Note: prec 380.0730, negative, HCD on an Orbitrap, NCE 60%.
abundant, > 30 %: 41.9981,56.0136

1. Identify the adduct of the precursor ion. [M-H]-
2. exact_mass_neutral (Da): 381.0804
3. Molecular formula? C16H14ClF2N5O2
4. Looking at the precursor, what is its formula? C16H13ClF2N5O2-
5. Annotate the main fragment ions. 56.0136 C2H2NO-, 41.9981 CNO-
6. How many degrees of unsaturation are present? 11
7. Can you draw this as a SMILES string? c1(-c2ccc(Cl)cc2)noc(CCNC(=O)c2cn(C)nc2C(F)F)n1
